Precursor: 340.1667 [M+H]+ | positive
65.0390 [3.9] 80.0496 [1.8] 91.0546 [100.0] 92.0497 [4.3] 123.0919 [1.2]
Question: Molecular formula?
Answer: C19H21N3O3
Question: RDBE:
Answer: 11
Question: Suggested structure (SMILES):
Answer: CN(Cc1ccccn1)C(=O)C1COCC(=O)N1Cc1ccccc1
Question: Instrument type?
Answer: Bruker timsTOF Pro 2
Question: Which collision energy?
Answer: 60 eV
Question: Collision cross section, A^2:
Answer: 176.4
